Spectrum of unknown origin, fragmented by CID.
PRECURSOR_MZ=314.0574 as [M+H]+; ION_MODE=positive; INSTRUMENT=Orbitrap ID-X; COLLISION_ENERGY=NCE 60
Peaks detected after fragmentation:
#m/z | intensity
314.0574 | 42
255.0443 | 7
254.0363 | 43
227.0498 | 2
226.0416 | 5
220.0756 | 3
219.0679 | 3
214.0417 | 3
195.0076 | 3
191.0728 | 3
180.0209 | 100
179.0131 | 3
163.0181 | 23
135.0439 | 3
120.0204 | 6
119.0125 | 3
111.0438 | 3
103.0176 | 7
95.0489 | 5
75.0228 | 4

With [M+H]+ as the ion type, we get M = 314.0574 - 1.0073 = 313.0501.
Filtering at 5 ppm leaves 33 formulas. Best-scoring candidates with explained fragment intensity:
C16H12NO4P -0.9 ppm, 99%
C17H12ClNO3 -1.4 ppm, 100%
C11H13ClN5O2P +1.9 ppm, 100%
C10H9ClFN7O2 +3.5 ppm, 99%
C9H9FN7O3P +4.1 ppm, 96%
Spectrum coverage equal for C17H12ClNO3 and C11H13ClN5O2P. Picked C17H12ClNO3, -1.4 ppm, RDBE 12.
Diagnostic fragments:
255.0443 C15H10ClNO+, loss of C2H3O2
254.0363 C15H9ClNO+, loss of C2H4O2
226.0416 C14H9ClN+, loss of C3H4O3
219.0679 C15H9NO+, loss of C2H4ClO2
180.0209 C9H7ClNO+, loss of C8H6O2
135.0439 C8H7O2+, loss of C9H6ClNO
103.0176 C7H3O+, loss of C10H10ClNO2
95.0489 C6H7O+, loss of C11H6ClNO2
75.0228 C6H3+, loss of C11H10ClNO3
Bond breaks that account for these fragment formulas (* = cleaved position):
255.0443 *c1ccc(Oc2ccnc3cc(Cl)ccc23)cc1
254.0363 *c1ccc(Oc2ccnc3cc(Cl)ccc23)cc1
219.0679 *c1ccc(Oc2ccnc3cc(*)ccc23)cc1
180.0209 *Oc1ccnc2cc(Cl)ccc12
Confirmed: COC(=O)c1ccc(Oc2ccnc3cc(Cl)ccc23)cc1 (C17H12ClNO3).
